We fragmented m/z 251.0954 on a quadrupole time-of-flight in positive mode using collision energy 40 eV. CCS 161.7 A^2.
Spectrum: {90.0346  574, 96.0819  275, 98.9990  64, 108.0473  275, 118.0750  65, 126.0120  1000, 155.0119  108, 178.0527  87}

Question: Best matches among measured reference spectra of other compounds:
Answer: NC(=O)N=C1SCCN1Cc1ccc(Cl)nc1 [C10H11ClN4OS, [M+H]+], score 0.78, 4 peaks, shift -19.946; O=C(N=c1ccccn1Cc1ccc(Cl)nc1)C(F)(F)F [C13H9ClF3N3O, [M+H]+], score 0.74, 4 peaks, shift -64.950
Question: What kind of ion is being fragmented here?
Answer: [M+H-H2O]+
Question: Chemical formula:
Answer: C13H17ClN2O2
Question: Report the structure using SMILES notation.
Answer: Cc1cnc(C(=O)N(C)CC(O)C2CC2)cc1Cl
